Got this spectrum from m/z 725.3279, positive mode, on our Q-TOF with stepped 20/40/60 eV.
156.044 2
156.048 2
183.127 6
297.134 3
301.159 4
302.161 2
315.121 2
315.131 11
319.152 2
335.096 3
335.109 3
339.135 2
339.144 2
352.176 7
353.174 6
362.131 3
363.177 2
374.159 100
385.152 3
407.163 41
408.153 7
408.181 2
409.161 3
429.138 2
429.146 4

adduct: [2M+Na]+
neutral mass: 351.1695
formula: C19H21N5O2
groups: amide; methoxy; benzene ring; pyrrolidine
name: 4-[(3S,4S)-4-methoxy-1-(4-phenyl-1H-pyrrole-3-carbonyl)pyrrolidin-3-yl]-1-methyl-1H-1,2,3-triazole
smiles: COC1CN(C(=O)c2c[nH]cc2-c2ccccc2)CC1c1cn(C)nn1
